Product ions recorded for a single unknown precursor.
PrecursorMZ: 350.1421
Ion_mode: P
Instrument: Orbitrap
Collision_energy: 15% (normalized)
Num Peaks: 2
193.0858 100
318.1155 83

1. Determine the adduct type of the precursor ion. [M+H]+
2. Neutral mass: 349.1348
3. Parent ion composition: C18H24NO4S+
4. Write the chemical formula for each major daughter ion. 318.1155 C17H20NO3S+; 193.0858 C11H13O3+
5. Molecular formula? C18H23NO4S
6. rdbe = 8
7. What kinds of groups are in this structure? amide; methoxy; benzene ring; thiophene
8. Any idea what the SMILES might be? C(NC(=O)c1ccc(OCC)c(OCC)c1)C(OC)c1ccsc1
